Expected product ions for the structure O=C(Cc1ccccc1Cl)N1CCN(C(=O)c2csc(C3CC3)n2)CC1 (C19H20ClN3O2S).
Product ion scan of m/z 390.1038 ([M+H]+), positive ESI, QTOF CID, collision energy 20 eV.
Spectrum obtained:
152.0169 9 C7H6NOS+
195.0593 7 C9H11N2OS+
238.1013 97 C11H16N3OS+
390.1044 100 C19H21ClN3O2S+
CCS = 180.7
